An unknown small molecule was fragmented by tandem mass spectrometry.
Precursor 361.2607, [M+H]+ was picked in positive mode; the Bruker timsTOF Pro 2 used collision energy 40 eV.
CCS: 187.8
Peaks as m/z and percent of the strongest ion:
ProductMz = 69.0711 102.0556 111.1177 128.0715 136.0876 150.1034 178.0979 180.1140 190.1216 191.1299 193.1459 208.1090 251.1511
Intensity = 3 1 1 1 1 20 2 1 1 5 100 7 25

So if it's [M+H]+, the molecule itself is 361.2607 - 1.0073 = 360.2534 Da.
Got 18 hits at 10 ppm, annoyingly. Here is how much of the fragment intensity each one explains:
C13H32N10S +0.6 ppm, 95%
C17H33FN4O3 -0.7 ppm, 98%
C18H37N2O3P -2.1 ppm, 99%
C20H32N4O2 +2.5 ppm, 100%
C19H37ClN2O2 -2.6 ppm, 99%
Tied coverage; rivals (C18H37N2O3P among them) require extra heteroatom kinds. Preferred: C20H32N4O2, +2.5 ppm, RDBE 7.
So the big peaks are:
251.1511 C12H19N4O2+, loss of C8H14
193.1459 C10H17N4+, loss of C10H16O2
191.1299 C10H15N4+, loss of C10H18O2
150.1034 C8H12N3+, loss of C12H21NO2
Structure: N1(C(=O)COC2CCCCC2CC)CCN(c2cc(C3CC3)n[nH]2)CC1 (C20H32N4O2).
